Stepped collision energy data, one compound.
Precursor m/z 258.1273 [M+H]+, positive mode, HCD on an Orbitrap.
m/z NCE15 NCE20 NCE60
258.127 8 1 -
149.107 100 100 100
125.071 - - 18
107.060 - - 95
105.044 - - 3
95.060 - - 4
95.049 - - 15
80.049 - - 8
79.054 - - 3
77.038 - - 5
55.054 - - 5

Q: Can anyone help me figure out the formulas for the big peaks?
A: 149.107 C9H13N2+; 107.060 C6H7N2+
Q: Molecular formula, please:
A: C11H19N3O2S
Q: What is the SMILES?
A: CCS(=O)(=O)NC(C)c1cc2n(n1)CCCC2
